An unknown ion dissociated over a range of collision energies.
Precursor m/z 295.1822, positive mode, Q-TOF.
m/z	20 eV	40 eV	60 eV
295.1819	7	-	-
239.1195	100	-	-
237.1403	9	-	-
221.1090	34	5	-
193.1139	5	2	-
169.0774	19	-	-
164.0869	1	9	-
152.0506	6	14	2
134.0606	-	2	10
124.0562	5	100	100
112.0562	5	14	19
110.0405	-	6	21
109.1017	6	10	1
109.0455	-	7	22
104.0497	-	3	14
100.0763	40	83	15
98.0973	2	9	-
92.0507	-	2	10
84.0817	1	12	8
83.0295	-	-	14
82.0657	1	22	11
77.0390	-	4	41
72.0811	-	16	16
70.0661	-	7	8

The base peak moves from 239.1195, C12H16FN2O2+, at the lowest energy to 124.0562, C7H7FN+, at the highest.
1. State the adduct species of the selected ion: [M+H]+
2. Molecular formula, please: C16H23FN2O2
3. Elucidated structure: CC1(C)CC(NCC(=O)Nc2ccccc2F)C(C)(C)O1
